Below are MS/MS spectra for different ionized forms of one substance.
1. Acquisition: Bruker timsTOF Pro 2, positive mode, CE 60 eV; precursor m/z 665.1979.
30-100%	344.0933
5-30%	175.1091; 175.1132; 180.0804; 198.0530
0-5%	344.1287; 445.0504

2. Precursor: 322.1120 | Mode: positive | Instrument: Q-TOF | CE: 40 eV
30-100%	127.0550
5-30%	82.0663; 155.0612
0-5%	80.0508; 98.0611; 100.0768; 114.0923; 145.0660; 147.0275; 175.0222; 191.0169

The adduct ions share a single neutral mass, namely 321.1043 from 665.1979 as [2M+Na]+; 321.1047 from 322.1120 as [M+H]+.
FORMULA: C16H19NO4S
FRAGMENTS: from the [M+H]+ precursor, 175.0222 C10H7OS+, 127.0550 C10H7+, 82.0663 C5H8N+
SMILES: COC1CC(CO)N(S(=O)(=O)c2ccc3ccccc3c2)C1
